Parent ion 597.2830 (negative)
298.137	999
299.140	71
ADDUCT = [2M-H]-
FORMULA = C14H19F2N3O2
PRECURSOR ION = C28H37F4N6O4-
FRAGMENTS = 298.137 C14H18F2N3O2-
INSTRUMENT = Bruker timsTOF Pro 2
COLLISION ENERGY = stepped 20/40/60 eV
CCS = 238.0
